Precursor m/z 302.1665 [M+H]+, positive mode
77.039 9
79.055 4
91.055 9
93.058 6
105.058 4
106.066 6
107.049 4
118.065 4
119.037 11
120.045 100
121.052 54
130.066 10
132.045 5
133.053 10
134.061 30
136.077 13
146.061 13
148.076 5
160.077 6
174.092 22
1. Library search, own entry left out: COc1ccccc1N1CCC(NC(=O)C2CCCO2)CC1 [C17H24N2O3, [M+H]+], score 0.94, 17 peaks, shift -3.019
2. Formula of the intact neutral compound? C17H20FN3O
3. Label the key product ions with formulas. 174.092 C11H12NO+, 146.061 C9H8NO+, 134.061 C8H8NO+, 121.052 C7H7NO+, 120.045 C7H6NO+
4. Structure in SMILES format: COc1ccccc1N1CCC(Nc2ncccc2F)CC1
5. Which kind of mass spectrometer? Bruker timsTOF Pro 2
6. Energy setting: 60 eV
7. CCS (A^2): 166.5
